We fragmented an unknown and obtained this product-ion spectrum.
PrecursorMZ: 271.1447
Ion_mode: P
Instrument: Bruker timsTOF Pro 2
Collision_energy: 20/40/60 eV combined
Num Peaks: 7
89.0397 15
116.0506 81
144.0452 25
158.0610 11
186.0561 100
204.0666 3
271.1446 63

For [M+H]+ the neutral molecule weighs 271.1447 - 1.0073 = 270.1374.
We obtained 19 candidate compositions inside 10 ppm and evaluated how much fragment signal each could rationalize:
C9H18N8S -0.3 ppm, 83%
C7H20FN6O2P +1.8 ppm, 99%
C16H18N2O2 +2.2 ppm, 99%
C11H19ClN6 +5.4 ppm, 64%
C9H15FN8O +7.9 ppm, 88%
Tied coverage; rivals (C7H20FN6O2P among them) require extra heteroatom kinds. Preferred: C16H18N2O2, +2.2 ppm, RDBE 9.
Main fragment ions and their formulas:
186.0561 C11H8NO2+, loss of piperidine (C5H11N)
158.0610 C10H8NO+, loss of C6H11NO
144.0452 C9H6NO+, loss of C7H13NO
116.0506 C8H6N+, loss of C8H13NO2
Assigned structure Cc1oc(-c2ccccc2)nc1C(=O)N1CCCCC1; molecular formula C16H18N2O2.
